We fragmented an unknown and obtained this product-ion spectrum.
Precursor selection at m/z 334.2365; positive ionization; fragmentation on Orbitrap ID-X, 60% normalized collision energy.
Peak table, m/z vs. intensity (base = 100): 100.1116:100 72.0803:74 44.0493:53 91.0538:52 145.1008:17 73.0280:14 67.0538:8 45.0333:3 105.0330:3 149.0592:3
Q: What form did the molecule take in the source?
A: [M+H]+
Q: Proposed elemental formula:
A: C20H31NO3
Q: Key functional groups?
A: ester, tertiary amine, benzene ring
Q: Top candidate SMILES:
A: CCN(CC)CCOCCOC(=O)C1(c2ccccc2)CCCC1
Q: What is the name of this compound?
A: carbetapentane
